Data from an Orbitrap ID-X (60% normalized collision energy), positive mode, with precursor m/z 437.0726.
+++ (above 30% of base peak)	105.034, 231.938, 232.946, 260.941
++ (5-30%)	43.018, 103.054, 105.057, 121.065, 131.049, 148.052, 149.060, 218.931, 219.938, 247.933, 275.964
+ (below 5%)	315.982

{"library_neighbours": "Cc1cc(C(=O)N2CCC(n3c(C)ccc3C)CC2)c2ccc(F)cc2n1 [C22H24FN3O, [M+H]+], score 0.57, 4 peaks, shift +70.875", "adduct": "[M+H]+", "formula": "C19H21IN2O2", "rdbe": "10", "smiles": "CCOc1cc(CNCCc2ccccc2)cc(I)c1OCC#N"}
